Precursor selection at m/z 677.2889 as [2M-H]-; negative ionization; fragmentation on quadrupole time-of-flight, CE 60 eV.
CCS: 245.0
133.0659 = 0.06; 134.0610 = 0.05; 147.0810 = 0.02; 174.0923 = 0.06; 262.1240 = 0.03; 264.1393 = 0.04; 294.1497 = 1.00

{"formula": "C20H21NO4", "fragments": "294.1497 C19H20NO2-, 264.1393 C18H18NO-, 174.0923 C11H12NO-, 134.0610 C8H8NO-, 133.0659 C9H9O-", "smiles": "COc1ccc2c(c1)N(C(=O)c1cccc(CC(=O)O)c1)CCCC2"}
